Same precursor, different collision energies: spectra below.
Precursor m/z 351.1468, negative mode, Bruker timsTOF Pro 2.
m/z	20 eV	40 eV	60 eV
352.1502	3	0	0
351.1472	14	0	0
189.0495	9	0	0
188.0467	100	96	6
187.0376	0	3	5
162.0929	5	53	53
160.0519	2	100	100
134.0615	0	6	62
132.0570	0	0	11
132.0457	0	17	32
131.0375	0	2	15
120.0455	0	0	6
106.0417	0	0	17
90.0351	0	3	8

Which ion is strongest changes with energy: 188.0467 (C9H6N3O2-) at the low end, 160.0519 (C8H6N3O-) at the high end.
Ion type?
[M-H]-
Main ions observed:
188.0467 C9H6N3O2-; 162.0929 C10H12NO-; 160.0519 C8H6N3O-; 134.0615 C8H8NO-; 132.0570 C7H6N3-; 132.0457 C8H6NO-; 106.0417 C5H4N3-
Which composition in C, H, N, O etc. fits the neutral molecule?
C19H20N4O3
Connectivity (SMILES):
Cc1[nH]c2ccnn2c(=O)c1CC(=O)N1CCC(C)c2cccc(O)c21
